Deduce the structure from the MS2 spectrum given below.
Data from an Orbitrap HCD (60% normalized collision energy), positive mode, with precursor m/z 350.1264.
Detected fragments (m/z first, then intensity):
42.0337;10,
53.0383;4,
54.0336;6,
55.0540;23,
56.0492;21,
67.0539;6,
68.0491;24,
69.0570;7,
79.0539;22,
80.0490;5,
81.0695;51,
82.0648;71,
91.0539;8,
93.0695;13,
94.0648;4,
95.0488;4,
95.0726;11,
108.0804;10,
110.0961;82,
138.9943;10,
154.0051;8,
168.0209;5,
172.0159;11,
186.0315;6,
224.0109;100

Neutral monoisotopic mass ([M+H]+): 350.1264 - 1.0073 = 349.1191 Da
Taking C17H20ClN3O3 from the 34 candidates at 5 ppm (-0.6 ppm error, RDBE 9).
With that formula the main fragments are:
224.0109 C10H7ClNO3+, loss of C7H14N2
110.0961 C7H12N+, loss of C10H9ClN2O3
82.0648 C5H8N+, loss of C12H13ClN2O3
81.0695 C6H9+, loss of C11H12ClN3O3
68.0491 C4H6N+, loss of C13H15ClN2O3
Annotation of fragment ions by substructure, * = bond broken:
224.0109 *C(=O)c1cc(Cl)cc2c1OCC(=O)N2C
110.0961 *C1CN2CCC1CC2
82.0648 *C1CCN(*)CC1
Assign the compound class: Benzoxazinones
Identity: Azasetron, C17H20ClN3O3, structure O1CC(=O)N(C)c2cc(Cl)cc(C(=O)NC3CN4CCC3CC4)c21.
